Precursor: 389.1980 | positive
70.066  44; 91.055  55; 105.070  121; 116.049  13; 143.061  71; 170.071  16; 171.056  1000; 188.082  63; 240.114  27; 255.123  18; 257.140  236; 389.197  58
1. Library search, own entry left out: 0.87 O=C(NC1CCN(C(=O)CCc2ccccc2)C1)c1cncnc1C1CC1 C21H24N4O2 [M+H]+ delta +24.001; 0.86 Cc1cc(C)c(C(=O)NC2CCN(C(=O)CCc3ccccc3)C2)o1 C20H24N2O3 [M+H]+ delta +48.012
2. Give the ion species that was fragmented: [M+H]+
3. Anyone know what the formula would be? C23H24N4O2
4. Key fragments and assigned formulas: 257.140 C14H17N4O+, 188.082 C10H10N3O+, 171.056 C10H7N2O+, 143.061 C9H7N2+, 105.070 C8H9+
5. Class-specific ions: 91.055 = benzyl/tropylium, 70.066 = pyrrolinium (proline/pyrrolidine immonium)
6. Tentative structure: O=C(NC1CCN(C(=O)CCc2ccccc2)C1)c1ccc(-n2ccnc2)cc1
7. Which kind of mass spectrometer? Bruker timsTOF Pro 2
8. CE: 40 eV
9. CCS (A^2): 197.4
